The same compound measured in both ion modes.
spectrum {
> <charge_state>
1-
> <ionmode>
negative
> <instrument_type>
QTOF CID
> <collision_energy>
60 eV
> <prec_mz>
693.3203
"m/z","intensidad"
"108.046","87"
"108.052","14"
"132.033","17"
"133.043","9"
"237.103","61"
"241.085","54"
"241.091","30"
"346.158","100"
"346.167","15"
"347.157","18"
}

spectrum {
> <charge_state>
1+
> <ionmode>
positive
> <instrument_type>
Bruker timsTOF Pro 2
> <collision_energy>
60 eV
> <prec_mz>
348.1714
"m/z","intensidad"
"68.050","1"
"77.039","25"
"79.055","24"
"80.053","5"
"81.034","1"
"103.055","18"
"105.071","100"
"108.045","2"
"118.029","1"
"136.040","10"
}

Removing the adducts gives 347.1638 from 693.3203 as [2M-H]-, 347.1641 from 348.1714 as [M+H]+.
From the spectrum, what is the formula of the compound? C21H21N3O2
Dominant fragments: from the [2M-H]- precursor, 346.158 C21H20N3O2-; 237.103 C15H13N2O-; 108.046 C6H6NO-
Enter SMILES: Cc1ccccc1CNc1ccccc1NC(=O)c1c[nH]c(=O)cc1C
